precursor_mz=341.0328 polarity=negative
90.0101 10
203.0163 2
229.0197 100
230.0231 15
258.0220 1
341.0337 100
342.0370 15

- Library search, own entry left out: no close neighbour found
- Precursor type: [M-H]-
- Candidate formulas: C13H9F3N4O2S (+0.7 ppm), C11H11F4N2O4P (+2.4 ppm), C11H16Cl2N2O6 (+4.5 ppm), C13H12F2N4OS2 (-5.8 ppm), C9H5F3N10S (+8.6 ppm); 127 CHNOPSFCl formulas within 10 ppm
- Assigned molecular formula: C13H9F3N4O2S
- Putative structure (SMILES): Cc1csc2nc(-c3cnc(OCC(F)(F)F)cn3)[nH]c(=O)c12
- Known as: 5-methyl-2-[5-(2,2,2-trifluoroethoxy)pyrazin-2-yl]-3H,4H-thieno[2,3-d]pyrimidin-4-one
- Which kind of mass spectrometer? Bruker timsTOF Pro 2
- CE: 20/40/60 eV combined
- Collision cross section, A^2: 176.3
